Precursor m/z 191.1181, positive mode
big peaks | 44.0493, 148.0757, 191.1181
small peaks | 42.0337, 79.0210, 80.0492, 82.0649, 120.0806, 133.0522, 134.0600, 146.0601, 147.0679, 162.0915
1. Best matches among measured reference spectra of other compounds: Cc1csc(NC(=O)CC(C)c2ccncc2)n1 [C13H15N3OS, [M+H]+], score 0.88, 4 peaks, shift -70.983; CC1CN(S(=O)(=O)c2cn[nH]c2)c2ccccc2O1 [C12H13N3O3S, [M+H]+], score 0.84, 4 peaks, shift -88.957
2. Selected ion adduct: [M+H]+
3. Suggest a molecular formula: C11H14N2O
4. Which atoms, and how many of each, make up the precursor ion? C11H15N2O+
5. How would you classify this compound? Cytisine and derivatives
6. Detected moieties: secondary amine, pyridine, piperidine
7. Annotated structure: c1ccc2n(c1=O)CC1CNCC2C1
8. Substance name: Cytisine
9. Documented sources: Laburnum anagyroides, Baptisia australis, Thermopsis lanceolata, Sophora alopecuroides and 85 more
10. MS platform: Orbitrap ID-X
11. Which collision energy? merged NCE 20/45/60
